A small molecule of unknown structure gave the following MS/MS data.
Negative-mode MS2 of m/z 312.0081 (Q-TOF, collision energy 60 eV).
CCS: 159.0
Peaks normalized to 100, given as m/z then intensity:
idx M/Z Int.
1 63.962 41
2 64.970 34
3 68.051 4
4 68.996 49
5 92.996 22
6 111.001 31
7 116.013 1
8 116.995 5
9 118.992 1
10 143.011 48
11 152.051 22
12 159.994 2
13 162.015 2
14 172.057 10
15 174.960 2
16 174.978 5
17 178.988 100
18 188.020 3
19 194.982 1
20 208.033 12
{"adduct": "[M-H]-", "formula": "C11H11ClF3NO2S", "smiles": "O=S(=O)(NCC1CC1)c1ccc(Cl)cc1C(F)(F)F"}
